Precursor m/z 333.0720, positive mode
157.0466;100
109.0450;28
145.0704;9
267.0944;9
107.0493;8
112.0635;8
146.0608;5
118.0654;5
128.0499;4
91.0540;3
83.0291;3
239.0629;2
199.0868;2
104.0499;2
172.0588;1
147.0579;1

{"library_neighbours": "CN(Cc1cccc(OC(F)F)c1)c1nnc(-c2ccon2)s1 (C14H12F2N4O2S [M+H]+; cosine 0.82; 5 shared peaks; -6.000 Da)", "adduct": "[M+H]+", "formula": "C13H14F2N2O4S", "precursor_ion": "C13H15F2N2O4S+", "diagnostic_ions": "91.0540 = benzyl/tropylium", "groups": "sulfone; benzene ring", "smiles": "CCc1nnc(CS(=O)(=O)Cc2cccc(OC(F)F)c2)o1", "instrument": "Bruker timsTOF Pro 2", "collision_energy": "40 eV", "ccs": "162.4"}
